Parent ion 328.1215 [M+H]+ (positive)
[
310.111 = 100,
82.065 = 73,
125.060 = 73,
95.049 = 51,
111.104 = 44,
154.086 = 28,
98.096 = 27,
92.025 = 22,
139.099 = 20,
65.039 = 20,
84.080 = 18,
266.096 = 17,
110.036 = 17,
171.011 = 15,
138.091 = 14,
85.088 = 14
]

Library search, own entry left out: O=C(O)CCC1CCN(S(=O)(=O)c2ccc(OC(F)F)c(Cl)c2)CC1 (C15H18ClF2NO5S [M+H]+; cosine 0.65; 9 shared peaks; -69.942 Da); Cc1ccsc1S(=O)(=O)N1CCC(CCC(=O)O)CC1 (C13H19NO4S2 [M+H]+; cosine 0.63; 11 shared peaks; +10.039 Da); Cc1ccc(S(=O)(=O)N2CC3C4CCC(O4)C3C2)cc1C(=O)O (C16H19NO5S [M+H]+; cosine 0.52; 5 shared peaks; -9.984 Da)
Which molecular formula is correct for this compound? C15H21NO5S
Predicted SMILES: C1CC(CCC(=O)O)CCN1S(=O)(=O)c1cccc(OC)c1
Instrument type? Orbitrap ID-X, MSn scans merged into one pseudo-MS2
Collision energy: NCE 20/30/40/60 merged
